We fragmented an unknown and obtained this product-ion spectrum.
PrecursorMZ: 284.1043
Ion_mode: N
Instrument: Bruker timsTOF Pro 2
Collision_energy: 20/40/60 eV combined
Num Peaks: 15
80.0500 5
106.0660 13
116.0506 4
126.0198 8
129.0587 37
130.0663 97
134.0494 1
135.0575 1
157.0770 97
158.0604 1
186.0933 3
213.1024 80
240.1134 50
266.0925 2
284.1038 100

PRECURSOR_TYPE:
[M-H]-
Can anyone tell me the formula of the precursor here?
C15H14N3O3-
Annotate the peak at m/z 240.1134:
C14H14N3O-
What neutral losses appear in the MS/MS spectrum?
CO2 (carbon dioxide) to 240.1134
Based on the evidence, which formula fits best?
C15H15N3O3
Which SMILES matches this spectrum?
Cc1ccccc1-n1cc(C(=O)NC2(C(=O)O)CC2)cn1
